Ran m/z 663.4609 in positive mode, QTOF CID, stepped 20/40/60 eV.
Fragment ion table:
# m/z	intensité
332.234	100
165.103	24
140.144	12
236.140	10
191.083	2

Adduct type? [2M+H]+. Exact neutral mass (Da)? 331.2260. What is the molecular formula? C19H29N3O2. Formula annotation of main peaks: 332.234 C19H30N3O2+; 236.140 C12H18N3O2+; 165.103 C9H13N2O+; 140.144 C9H18N+. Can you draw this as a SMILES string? CCNC(=O)c1cccc(NC(=O)CN(C)C2CCC(C)CC2)c1.
